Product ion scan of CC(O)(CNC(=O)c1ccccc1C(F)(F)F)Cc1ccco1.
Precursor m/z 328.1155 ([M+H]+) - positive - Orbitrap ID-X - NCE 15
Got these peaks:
# 30-100%
121.065 [C8H9O+],310.105 [C16H15F3NO2+]
# 5-30%
173.021 [C8H4F3O+],242.079 [C12H11F3NO+]
# 0-5%
81.033 [C5H5O+],246.074 [C11H11F3NO2+]
